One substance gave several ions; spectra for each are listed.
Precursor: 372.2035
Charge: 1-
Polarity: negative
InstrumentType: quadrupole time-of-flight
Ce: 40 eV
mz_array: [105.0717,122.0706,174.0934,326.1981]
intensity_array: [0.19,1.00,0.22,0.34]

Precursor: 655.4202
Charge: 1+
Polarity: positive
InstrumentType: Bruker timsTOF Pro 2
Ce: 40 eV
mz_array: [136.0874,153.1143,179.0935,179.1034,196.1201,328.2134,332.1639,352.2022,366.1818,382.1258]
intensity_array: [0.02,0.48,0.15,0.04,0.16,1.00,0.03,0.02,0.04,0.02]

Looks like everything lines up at 327.2053 from 372.2035 as [M+HCOO]-, 327.2065 from 655.4202 as [2M+H]+ neutral.
Neutral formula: C18H25N5O. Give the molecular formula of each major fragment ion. from the [2M+H]+ precursor, 328.2134 C18H26N5O+, 196.1201 C8H14N5O+, 179.0935 C8H11N4O+, 153.1143 C7H13N4+. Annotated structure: Cc1cc(C)cc(C(C)NC(=O)NCc2nnc3n2CCCC3)c1.
